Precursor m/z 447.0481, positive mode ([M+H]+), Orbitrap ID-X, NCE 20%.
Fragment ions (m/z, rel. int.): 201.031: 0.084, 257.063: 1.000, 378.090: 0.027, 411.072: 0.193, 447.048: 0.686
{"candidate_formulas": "C22H19ClO4S2 (-1.1 ppm), C17H8F2N6O7 (-3.2 ppm), C13H17F6O6PS (+4.6 ppm); 203 CHNOPSFCl formulas within 5 ppm", "formula": "C22H19ClO4S2", "class": "Benzenoids > Benzene and substituted derivatives > Benzenesulfonyl compounds", "smiles": "CS(=O)(=O)c1ccc(C(=O)C2=C(Sc3ccccc3)C3CCC(C3)C2=O)c(Cl)c1", "name": "Benzobicyclon"}
